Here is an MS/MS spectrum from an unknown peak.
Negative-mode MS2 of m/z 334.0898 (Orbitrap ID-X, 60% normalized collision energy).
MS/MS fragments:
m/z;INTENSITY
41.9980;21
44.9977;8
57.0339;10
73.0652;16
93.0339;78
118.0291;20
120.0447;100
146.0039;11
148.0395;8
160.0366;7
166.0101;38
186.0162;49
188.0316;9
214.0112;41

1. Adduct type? [M+HCOO]-
2. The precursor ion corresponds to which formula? C14H15F3NO5-
3. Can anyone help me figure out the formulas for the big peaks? 166.0101 C8H2F2NO-, 146.0039 C8HFNO-, 120.0447 C7H6NO-, 118.0291 C7H4NO-, 73.0652 C4H9O-, 57.0339 C3H5O-, 44.9977 CHO2-, 41.9980 CNO-
4. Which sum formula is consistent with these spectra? C13H14F3NO3
5. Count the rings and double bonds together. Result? 6
6. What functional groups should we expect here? aldehyde; carbamate; benzene ring; trifluoromethyl
7. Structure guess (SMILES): CC(C)(C)OC(=O)Nc1cc(C=O)cc(C(F)(F)F)c1
